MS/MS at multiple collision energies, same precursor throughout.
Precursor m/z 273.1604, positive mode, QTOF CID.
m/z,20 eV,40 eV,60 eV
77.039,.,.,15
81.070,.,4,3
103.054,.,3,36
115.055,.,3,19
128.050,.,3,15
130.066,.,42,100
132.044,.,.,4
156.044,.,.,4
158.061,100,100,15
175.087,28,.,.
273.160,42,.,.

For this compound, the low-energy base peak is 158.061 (C10H8NO+) and the high-energy base peak is 130.066 (C9H8N+).
How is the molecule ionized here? [M+H]+
Product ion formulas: 175.087 C10H11N2O+, 158.061 C10H8NO+, 130.066 C9H8N+, 128.050 C9H6N+, 77.039 C6H5+
What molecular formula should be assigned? C16H20N2O2
Top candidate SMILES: OCC1(NCc2cc3ccccc3nc2O)CCCC1
